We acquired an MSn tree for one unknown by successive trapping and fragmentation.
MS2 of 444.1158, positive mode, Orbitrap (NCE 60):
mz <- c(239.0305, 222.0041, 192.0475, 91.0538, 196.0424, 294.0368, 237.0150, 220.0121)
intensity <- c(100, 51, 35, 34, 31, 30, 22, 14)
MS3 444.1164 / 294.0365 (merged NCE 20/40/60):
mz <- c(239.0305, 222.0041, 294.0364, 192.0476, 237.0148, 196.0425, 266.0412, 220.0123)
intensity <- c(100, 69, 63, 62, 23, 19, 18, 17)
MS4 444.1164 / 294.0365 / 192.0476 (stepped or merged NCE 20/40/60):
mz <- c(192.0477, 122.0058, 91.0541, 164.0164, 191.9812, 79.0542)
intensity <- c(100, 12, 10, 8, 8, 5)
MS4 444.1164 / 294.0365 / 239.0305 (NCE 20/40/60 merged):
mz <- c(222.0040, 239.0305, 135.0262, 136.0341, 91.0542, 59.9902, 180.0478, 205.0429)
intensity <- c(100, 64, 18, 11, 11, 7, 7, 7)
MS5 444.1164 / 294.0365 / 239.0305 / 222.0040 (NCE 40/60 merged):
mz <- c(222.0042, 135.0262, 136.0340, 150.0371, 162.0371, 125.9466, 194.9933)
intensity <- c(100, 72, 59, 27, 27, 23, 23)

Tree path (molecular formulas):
C20H22N5O3S2+, minus C8H10N2O gives C12H12N3O2S2+, minus C2HNO gives C10H11N2OS2+, minus H3N gives C10H8NOS2+
Which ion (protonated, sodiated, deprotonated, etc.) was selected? [M+H]+. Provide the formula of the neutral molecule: C20H21N5O3S2. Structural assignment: Nn1c(SCC(=O)NC(=O)NCc2ccccc2)nc2sc3c(c2c1=O)CCCC3.
